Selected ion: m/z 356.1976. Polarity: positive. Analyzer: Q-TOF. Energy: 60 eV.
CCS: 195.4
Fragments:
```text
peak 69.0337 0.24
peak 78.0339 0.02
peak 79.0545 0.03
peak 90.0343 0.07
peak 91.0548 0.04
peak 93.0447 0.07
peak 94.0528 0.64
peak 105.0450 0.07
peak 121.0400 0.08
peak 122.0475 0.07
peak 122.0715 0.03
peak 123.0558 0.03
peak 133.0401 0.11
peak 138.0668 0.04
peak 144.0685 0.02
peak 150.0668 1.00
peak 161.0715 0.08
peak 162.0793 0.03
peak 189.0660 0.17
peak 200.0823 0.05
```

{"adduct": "[M+H]+", "precursor_ion": "C20H26N3O3+", "formula": "C20H25N3O3", "groups": "amide; pyridine", "smiles": "O=C(Nc1cc(C(=O)N2CC3(CCOCC3)C2C2CC2)ccn1)C1CC1", "name": "N-(4-{1-cyclopropyl-7-oxa-2-azaspiro[3.5]nonane-2-carbonyl}pyridin-2-yl)cyclopropanecarboxamide"}
